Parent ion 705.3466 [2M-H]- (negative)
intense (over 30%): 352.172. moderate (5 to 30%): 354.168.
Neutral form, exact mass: 353.1773
Molecular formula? C17H27N3O3S
Which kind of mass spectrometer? Bruker timsTOF Pro 2
Collision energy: 40 eV
Collision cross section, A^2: 259.6
